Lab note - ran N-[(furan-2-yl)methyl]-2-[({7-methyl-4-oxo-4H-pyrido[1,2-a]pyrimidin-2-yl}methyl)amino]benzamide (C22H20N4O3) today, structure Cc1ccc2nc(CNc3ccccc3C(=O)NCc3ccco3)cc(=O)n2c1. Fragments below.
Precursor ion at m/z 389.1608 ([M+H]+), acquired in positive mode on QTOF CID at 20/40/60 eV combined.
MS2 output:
- TALL (>30%): 389.162 [C22H21N4O3+] 292.109 [C17H14N3O2+] 173.071 [C10H9N2O+]
- MEDIUM (5-30%): 274.097 [C17H12N3O+] 264.113 [C16H14N3O+] 246.103 [C16H12N3+] 236.118 [C15H14N3+] 145.077 [C9H9N2+] 120.045 [C7H6NO+] 119.061 [C7H7N2+] 92.050 [C6H6N+]
- SHORT (<5%): 248.119 [C16H14N3+] 133.077 [C8H9N2+] 132.045 [C8H6NO+] 81.034 [C5H5O+]
CCS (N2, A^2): 194.1
